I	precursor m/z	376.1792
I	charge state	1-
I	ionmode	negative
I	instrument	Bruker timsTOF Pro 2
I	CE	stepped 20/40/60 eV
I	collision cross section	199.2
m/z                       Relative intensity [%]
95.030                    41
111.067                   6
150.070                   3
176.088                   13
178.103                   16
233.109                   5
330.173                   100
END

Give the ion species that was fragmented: [M+HCOO]-
Formulas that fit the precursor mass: C17H22FN5O (+0.5 ppm), C19H25NO4 (+8.0 ppm), C17H27F2NOS (+8.6 ppm); 26 CHNOPSFCl formulas within 10 ppm
Which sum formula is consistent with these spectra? C17H22FN5O
Parent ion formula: C18H23FN5O3-
Functional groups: amide, benzene ring, aryl fluoride
Report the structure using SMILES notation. CC(C)c1nnnn1CC(=O)N(C)C(c1ccc(F)cc1)C1CC1
Give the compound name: N-[cyclopropyl(4-fluorophenyl)methyl]-N-methyl-2-[5-(propan-2-yl)-1H-1,2,3,4-tetrazol-1-yl]acetamide
